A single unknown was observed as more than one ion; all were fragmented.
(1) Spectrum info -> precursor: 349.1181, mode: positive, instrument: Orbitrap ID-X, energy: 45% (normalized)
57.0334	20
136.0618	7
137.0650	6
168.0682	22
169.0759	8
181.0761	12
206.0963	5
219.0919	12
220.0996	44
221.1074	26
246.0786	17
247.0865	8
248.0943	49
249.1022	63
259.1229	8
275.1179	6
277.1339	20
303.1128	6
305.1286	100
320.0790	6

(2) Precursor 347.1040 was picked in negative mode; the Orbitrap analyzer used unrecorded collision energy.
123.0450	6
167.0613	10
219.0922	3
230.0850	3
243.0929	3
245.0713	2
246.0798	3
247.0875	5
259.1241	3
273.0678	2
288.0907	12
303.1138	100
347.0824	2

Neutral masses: 348.1108 from 349.1181 as [M+H]+, 348.1113 from 347.1040 as [M-H]-.
Q: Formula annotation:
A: C20H16N2O4
Q: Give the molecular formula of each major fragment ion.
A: from the [M-H]- precursor, 303.1138 C19H15N2O2-; 288.0907 C18H12N2O2-; 247.0875 C16H11N2O-; 230.0850 C16H10N2-
Q: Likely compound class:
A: Alkaloids and derivatives > Camptothecins
Q: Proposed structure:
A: CCC1(O)C(=O)OCc2c1cc1n(c2=O)Cc2cc3ccccc3nc2-1
Q: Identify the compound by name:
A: camptothecin
